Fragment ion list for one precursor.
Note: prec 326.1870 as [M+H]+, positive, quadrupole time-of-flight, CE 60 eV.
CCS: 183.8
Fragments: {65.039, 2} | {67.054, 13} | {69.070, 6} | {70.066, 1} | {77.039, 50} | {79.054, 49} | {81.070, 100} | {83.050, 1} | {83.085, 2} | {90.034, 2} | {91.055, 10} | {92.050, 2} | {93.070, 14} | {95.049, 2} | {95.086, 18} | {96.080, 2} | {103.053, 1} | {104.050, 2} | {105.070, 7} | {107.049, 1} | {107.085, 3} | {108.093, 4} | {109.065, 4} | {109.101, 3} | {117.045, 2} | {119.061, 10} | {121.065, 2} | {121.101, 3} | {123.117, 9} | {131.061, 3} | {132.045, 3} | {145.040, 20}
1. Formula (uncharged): C19H23N3O2
2. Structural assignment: CC(C)=CC1C(C(=O)NCc2nc(-c3ccccc3)no2)C1(C)C
